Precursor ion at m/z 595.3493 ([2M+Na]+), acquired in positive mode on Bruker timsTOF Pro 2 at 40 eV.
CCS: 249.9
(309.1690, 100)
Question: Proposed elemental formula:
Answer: C16H22N4O
Question: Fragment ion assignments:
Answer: 309.1690 C16H22N4NaO+
